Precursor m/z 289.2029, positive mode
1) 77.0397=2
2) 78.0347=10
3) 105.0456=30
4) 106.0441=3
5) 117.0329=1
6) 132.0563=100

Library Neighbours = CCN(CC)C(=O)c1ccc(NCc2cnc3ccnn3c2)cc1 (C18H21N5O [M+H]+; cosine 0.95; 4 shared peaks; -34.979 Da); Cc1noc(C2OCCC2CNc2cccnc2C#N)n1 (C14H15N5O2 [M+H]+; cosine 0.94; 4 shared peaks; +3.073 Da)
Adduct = [M+H]+
Candidate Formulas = C16H24N4O (+2.1 ppm), C16H32S2 (+3.7 ppm), C15H29ClN2O (-4.2 ppm), C11H24F4N4 (+6.6 ppm), C15H28O5 (+6.8 ppm); 9 CHNOPSFCl formulas within 10 ppm
Formula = C16H24N4O
Fragments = 132.0563 C7H6N3+
Smiles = C1(CCO)(CNCc2cnc3c(cnn3C(C)C)c2)CC1
Instrument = Bruker timsTOF Pro 2
Collision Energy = 60 eV
Ccs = 178.0
